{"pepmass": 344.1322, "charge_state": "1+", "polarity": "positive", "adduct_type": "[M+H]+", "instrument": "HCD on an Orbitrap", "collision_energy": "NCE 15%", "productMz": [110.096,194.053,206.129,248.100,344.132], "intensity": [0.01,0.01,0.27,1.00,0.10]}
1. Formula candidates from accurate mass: C16H22FNO4S (-1.3 ppm), C14H16F3N5O2 (-2.0 ppm), C17H23F2NS2 (+2.7 ppm); 28 CHNOPSFCl formulas within 5 ppm
2. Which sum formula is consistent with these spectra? C14H16F3N5O2
3. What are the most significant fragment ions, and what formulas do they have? 248.100 C10H13F3N3O+, 206.129 C11H16N3O+
4. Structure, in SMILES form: FC(F)(F)c1nnc(CN2CCCC(COc3ncccn3)C2)o1
